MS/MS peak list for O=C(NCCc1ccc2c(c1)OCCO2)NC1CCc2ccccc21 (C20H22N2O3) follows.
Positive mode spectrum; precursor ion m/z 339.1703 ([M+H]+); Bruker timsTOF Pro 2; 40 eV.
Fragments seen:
S [over 30%] | 117.0702 [C9H9+], 163.0761 [C10H11O2+]
M [5 to 30%] | 91.0543 [C7H7+], 115.0545 [C9H7+], 119.0496 [C8H7O+]
W [up to 5%] | 107.0490 [C7H7O+], 206.0822 [C11H12NO3+]
Collision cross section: 176.9
